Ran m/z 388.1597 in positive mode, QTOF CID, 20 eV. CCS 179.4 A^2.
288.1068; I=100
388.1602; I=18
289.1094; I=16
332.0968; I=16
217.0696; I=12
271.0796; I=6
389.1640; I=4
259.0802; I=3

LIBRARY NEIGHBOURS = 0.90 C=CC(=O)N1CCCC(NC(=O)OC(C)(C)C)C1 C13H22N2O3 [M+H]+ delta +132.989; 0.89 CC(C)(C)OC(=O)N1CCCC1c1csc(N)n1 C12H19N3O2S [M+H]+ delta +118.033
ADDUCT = [M+H]+
CANDIDATE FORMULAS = C11H26N5O8P (+1.4 ppm), C16H20F3N5O3 (+1.5 ppm), C12H27FN5O4PS (+4.9 ppm); 91 CHNOPSFCl formulas within 10 ppm
FORMULA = C16H20F3N5O3
SMILES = CC(C)(C)OC(=O)NCCC(=O)NCc1nnc2ccc(C(F)(F)F)cn12
